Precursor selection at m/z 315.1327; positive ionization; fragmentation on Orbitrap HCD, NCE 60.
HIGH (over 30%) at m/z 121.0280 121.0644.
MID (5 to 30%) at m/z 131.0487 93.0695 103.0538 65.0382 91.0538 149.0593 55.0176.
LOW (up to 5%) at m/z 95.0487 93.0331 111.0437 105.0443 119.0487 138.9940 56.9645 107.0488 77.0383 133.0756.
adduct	[M+H]+
formula	C17H18N2O4
smiles	CCOc1ccccc1C(=O)NN1C(=O)C2CC=CCC2C1=O
